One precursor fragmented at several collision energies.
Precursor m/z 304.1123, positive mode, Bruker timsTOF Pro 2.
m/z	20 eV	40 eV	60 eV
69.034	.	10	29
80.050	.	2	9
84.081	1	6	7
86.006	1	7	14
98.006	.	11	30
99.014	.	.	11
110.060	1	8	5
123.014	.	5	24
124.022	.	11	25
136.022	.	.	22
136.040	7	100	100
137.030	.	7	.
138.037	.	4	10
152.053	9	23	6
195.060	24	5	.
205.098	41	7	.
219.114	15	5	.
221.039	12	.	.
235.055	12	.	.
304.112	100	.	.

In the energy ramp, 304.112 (C15H18N3O2S+) starts as the base peak and 136.040 (C7H6NO2+) ends as it.
{"adduct": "[M+H]+", "fragments": "219.114 C12H15N2O2+; 205.098 C11H13N2O2+; 195.060 C9H11N2OS+; 152.053 C8H10NS+; 138.037 C7H8NS+; 136.040 C7H6NO2+; 136.022 C7H6NS+; 124.022 C6H6NS+", "formula": "C15H17N3O2S", "smiles": "O=C(c1cc(C2CC2)on1)N1CCCCC1c1nccs1"}
